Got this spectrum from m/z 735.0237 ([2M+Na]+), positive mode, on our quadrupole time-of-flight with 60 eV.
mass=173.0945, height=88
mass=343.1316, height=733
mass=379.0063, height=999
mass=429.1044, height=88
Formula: C13H13ClN4O2S2
